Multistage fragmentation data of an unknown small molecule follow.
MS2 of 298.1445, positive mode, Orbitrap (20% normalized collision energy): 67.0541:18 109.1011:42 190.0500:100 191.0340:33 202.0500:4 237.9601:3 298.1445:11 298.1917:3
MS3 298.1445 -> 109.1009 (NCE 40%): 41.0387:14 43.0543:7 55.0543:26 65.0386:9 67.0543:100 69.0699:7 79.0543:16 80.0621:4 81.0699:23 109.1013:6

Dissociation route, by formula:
C18H20NO3+ -(C10H7NO3)-> C8H13+
PRECURSOR_TYPE:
[M+H-H2O]+
Determine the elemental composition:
C18H21NO4
Canonical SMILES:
O=C(NCC1(O)CCCCCC1)c1cc2ccccc2oc1=O
